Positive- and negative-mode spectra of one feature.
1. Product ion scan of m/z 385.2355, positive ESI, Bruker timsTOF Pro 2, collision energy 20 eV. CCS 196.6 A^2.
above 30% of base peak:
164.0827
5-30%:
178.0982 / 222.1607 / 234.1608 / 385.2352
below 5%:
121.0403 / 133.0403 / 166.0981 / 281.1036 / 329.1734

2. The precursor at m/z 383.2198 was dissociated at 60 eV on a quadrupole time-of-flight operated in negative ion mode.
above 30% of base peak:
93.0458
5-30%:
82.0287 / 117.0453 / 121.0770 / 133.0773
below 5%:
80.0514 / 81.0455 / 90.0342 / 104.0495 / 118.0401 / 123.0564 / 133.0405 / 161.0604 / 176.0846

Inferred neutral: 384.2282 from 385.2355 as [M+H]+, 384.2271 from 383.2198 as [M-H]-
- Proposed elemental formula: C20H28N6O2
- Annotate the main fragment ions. from the [M+H]+ precursor, 281.1036 C15H13N4O2+; 234.1608 C13H20N3O+; 222.1607 C12H20N3O+; 178.0982 C9H12N3O+; 164.0827 C8H10N3O+
- Proposed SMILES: c1(NCC2CC(=O)N(C(C)(C)C)C2c2cnn(C)c2)ncccc1C(=O)NC
